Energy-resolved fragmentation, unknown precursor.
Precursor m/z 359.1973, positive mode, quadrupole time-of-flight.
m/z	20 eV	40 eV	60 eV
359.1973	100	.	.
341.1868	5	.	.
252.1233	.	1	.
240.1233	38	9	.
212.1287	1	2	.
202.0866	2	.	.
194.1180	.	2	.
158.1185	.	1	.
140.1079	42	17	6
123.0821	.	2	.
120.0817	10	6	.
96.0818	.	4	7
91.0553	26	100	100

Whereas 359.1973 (C20H27N2O4+) is the most intense fragment under gentle conditions, 91.0553 (C7H7+) prevails under harsh ones.
Adduct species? [M+H]+
Key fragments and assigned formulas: 240.1233 C12H18NO4+, 140.1079 C8H14NO+, 91.0553 C7H7+
Give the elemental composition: C20H26N2O4
Report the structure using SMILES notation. O=C(O)CCC1CCCN(C(=O)C2CC(=O)N(Cc3ccccc3)C2)C1
